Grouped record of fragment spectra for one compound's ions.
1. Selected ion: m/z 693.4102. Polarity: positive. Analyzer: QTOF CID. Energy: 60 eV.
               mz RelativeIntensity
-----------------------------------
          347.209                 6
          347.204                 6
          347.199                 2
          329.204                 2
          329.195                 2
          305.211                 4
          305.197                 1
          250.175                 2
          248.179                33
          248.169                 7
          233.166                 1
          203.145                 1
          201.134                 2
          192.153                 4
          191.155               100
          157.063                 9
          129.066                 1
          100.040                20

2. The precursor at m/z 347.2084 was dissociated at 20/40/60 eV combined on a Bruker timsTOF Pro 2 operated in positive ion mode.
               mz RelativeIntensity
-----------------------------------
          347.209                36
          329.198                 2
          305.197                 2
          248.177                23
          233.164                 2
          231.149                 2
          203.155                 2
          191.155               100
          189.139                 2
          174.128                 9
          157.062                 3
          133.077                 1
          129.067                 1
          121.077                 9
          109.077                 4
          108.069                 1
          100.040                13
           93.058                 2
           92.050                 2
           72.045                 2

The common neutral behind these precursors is 346.2015 from 693.4102 as [2M+H]+, 346.2011 from 347.2084 as [M+H]+.
1. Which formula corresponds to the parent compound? C18H26N4O3
2. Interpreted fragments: from the [M+H]+ precursor, 248.177 C14H22N3O+, 191.155 C12H19N2+, 174.128 C12H16N+, 121.077 C7H9N2+, 100.040 C4H6NO2+
3. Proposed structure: CC(=O)NCC(=O)NCC(=O)Nc1cccc(N2CCCCCC2)c1
4. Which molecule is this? N-({[3-(azepan-1-yl)phenyl]carbamoyl}methyl)-2-acetamidoacetamide
